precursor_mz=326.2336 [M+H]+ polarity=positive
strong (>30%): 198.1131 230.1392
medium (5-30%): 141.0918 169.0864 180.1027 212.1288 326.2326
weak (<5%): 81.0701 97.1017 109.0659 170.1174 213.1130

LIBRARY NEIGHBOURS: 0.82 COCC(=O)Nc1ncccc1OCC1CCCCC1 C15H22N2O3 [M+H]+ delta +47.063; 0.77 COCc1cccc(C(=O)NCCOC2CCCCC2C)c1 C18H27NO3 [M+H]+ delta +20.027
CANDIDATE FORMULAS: C11H31N7O2S (+1.0 ppm), C18H31NO4 (+3.1 ppm), C13H32ClN5O2 (+5.8 ppm), C19H32FNS (+7.3 ppm); 13 CHNOPSFCl formulas within 10 ppm
FORMULA: C18H31NO4
PRECURSOR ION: C18H32NO4+
RDBE: 4
SMILES: C1(OCCNC(=O)C2CCC(C(=O)OC)CC2)CCCCCC1
INSTRUMENT: Bruker timsTOF Pro 2
COLLISION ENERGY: 20 eV
CCS: 186.0
